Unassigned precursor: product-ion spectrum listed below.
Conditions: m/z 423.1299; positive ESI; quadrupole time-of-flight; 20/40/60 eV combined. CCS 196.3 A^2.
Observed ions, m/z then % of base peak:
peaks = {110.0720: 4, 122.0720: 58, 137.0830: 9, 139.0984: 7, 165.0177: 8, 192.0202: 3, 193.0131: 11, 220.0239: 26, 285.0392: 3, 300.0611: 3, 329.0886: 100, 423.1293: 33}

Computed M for [M+H]+: 423.1299 - 1.0073 = 422.1226
formula_candidates=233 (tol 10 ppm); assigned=C22H19FN4O2S; error=+3.2 ppm; rdbe=15
Explained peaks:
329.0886 C16H14FN4OS+, loss of C6H6O
285.0392 C16H10FO2S+, loss of C6H10N4
220.0239 C11H7FNOS+, loss of C11H13N3O
193.0131 C10H6FOS+, loss of C12H14N4O
165.0177 C9H6FS+, loss of C13H14N4O2
For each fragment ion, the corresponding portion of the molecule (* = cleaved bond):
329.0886 *Cc1c(C(=O)NCc2nnc3n2CCC3)sc2cccc(F)c12
285.0392 *C(=O)c1sc2cccc(F)c2c1COc1ccccc1
220.0239 *CNC(=O)c1sc2cccc(F)c2c1C*
193.0131 *Cc1c(C(*)=O)sc2cccc(F)c12
Best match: O=C(NCc1nnc2n1CCC2)c1sc2cccc(F)c2c1COc1ccccc1 [C22H19FN4O2S]
